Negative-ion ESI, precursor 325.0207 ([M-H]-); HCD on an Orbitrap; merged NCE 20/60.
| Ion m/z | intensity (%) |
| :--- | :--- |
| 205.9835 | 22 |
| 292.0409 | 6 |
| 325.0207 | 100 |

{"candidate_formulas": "C17H11ClN2OS (-0.3 ppm), C10H10F4N4S2 (-1.0 ppm), C8H17Cl2FN2O4S (+3.0 ppm), C12H11ClF4N2S (+3.7 ppm), C11H15FO6S2 (-4.4 ppm); 50 CHNOPSFCl formulas within 5 ppm", "formula": "C17H11ClN2OS", "rdbe": "13", "smiles": "O=c1nc(Cc2csc3ccc(Cl)cc23)[nH]c2ccccc12"}
